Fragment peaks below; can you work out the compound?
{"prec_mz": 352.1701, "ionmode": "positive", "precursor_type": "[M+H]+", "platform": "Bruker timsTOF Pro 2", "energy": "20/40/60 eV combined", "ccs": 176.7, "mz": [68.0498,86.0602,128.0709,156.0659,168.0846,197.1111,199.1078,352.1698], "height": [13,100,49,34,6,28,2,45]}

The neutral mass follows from [M+H]+ as 352.1701 - 1.0073 = 351.1628 Da.
Of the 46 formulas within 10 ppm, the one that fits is C17H25N3O3S (+3.3 ppm, RDBE 7).
Main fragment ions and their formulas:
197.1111 C10H17N2S+, loss of C7H9NO3
168.0846 C9H14NS+, loss of C8H12N2O3
156.0659 C7H10NO3+, loss of C10H16N2S
128.0709 C6H10NO2+, loss of C11H16N2OS
86.0602 C4H8NO+, loss of C13H18N2O2S
68.0498 C4H6N+, loss of C13H20N2O3S
Annotation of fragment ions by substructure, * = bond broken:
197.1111 *N1CCCC(c2nc(CC)cs2)C1
156.0659 *C(=O)C1CC(O)CN1C(C)=O
128.0709 *C1CC(O)CN1C(C)=O
86.0602 *C1CC(O)CN1*
ID: CCc1csc(C2CCCN(C(=O)C3CC(O)CN3C(C)=O)C2)n1  FORMULA: C17H25N3O3S
